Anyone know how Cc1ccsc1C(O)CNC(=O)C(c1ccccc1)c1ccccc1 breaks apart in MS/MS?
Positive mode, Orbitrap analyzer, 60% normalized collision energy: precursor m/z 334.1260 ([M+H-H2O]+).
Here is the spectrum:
strong (>30%): 167.085 [C13H11+]
medium (5-30%): 97.010 [C5H5S+] 123.026 [C7H7S+] 140.052 [C7H10NS+] 152.062 165.070 [C13H9+] 166.077 [C13H10+]
weak (<5%): 111.026 [C6H7S+]
